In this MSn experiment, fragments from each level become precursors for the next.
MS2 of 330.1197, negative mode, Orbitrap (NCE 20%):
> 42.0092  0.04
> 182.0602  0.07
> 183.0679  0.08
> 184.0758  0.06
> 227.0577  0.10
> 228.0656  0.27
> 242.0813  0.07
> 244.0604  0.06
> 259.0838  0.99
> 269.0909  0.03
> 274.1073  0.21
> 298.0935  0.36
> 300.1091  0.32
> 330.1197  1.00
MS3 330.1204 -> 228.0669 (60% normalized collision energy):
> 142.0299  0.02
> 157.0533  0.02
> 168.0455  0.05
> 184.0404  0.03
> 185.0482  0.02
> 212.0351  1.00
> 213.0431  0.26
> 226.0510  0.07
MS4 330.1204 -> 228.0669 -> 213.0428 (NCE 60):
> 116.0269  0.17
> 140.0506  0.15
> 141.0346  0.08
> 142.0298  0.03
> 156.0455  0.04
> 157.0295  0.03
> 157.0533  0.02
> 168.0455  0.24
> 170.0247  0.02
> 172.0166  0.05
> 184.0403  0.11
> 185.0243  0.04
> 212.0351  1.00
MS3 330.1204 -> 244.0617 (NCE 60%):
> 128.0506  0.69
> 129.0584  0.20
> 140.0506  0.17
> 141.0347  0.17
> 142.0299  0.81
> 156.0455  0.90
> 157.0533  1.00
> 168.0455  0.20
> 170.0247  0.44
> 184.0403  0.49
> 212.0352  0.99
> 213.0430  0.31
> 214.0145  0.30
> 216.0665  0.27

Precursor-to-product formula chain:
C15H16N5O4- -(C2H6N4O)-> C13H10NO3- -(CH3)-> C12H7NO3-
{"adduct": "[M-H]-", "formula": "C15H17N5O4", "smiles": "COC(=O)C1=C(C)Nc2nnnn2C1c1ccc(OC)cc1OC"}
